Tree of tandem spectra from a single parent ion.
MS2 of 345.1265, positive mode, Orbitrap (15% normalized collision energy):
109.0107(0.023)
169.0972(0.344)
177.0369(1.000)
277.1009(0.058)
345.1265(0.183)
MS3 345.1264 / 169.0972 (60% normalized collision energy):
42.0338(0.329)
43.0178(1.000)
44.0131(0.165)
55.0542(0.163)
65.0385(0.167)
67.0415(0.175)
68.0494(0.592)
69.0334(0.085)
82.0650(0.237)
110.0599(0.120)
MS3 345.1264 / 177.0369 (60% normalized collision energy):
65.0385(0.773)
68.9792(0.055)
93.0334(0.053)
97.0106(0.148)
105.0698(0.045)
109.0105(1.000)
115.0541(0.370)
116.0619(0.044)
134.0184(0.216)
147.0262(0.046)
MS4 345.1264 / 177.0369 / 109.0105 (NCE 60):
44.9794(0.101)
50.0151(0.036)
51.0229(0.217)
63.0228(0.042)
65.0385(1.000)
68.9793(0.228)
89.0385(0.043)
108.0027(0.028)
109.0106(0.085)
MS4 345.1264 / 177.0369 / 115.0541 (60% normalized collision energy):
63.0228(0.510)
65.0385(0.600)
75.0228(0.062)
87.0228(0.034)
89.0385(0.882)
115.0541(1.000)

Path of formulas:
C18H21N2O3S+, minus C10H8OS gives C8H13N2O2+
C18H21N2O3S+, minus C8H12N2O2 gives C10H9OS+, minus C4H4O gives C6H5S+
C18H21N2O3S+, minus C8H12N2O2 gives C10H9OS+, minus CH2OS gives C9H7+
Determine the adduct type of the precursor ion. [M+H]+
Proposed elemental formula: C18H20N2O3S
In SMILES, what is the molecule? Cc1noc(C)c1CCC(=O)NCC(c1ccsc1)c1ccco1
